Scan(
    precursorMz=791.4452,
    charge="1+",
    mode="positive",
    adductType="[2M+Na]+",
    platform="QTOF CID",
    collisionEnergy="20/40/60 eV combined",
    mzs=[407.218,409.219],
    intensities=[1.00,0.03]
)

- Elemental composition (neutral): C20H28N6O2
